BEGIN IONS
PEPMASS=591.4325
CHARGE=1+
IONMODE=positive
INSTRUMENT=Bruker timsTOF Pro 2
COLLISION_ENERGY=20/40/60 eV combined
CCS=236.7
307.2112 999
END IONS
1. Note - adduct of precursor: [2M+Na]+
2. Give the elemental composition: C14H28N4O2
3. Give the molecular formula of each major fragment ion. 307.2112 C14H28N4NaO2+
